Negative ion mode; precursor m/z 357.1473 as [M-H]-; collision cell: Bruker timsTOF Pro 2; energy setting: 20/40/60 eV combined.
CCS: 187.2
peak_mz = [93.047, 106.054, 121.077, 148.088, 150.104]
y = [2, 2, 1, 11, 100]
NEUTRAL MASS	358.1560
FORMULA	C19H23ClN4O
PRECURSOR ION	C19H22ClN4O-
FRAGMENTS	150.104 C8H12N3-, 148.088 C8H10N3-
SMILES	O=C(NC1CC(c2ccc(Cl)cc2)C1)N1CCC(c2ccn[nH]2)CC1
